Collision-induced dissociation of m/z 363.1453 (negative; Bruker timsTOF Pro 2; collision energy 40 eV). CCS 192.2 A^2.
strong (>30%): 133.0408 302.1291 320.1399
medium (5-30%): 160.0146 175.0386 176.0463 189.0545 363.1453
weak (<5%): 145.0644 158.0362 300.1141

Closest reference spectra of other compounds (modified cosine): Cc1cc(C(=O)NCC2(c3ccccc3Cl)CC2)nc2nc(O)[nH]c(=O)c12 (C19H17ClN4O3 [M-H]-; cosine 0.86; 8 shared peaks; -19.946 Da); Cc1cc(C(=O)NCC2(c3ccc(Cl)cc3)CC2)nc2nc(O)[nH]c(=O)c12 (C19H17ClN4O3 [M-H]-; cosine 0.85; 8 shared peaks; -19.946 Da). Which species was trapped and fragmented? [M-H]-. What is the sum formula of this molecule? C20H20N4O3. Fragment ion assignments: 176.0463 C8H6N3O2-, 160.0146 C7H2N3O2-, 158.0362 C8H4N3O-. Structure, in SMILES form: C1(CNC(=O)c2cc(C)c3c(=O)[nH]c(O)nc3n2)(c2ccccc2C)CC1.
